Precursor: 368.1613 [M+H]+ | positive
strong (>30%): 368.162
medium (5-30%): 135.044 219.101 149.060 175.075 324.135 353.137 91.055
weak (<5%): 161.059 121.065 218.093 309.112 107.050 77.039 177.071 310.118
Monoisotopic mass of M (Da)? 367.1532
Give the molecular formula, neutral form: C20H21N3O4
Do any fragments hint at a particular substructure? 135.044 = methylenedioxybenzyl or methoxybenzoyl; 77.039 = phenyl
Deduced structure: COc1cc(C(=O)Nc2ccc3oc(N4CCOCC4)nc3c2)ccc1C
Molecule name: 3-methoxy-4-methyl-N-[2-(morpholin-4-yl)-1,3-benzoxazol-5-yl]benzamide
MS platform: Bruker timsTOF Pro 2
Energy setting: 20/40/60 eV combined
CCS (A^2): 201.1
